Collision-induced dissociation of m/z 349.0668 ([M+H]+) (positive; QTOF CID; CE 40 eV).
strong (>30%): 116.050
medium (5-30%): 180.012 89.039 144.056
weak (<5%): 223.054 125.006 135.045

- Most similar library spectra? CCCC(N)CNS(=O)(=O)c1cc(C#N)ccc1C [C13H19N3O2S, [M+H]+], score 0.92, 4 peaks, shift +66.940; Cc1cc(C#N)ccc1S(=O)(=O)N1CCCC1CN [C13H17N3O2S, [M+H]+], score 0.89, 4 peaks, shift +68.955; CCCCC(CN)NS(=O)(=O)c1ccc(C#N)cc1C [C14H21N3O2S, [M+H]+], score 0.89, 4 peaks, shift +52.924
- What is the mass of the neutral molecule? 348.0602
- Write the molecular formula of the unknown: C16H16N2O3S2
- What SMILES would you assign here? Cc1cc(C#N)ccc1S(=O)(=O)NCCS(=O)c1ccccc1
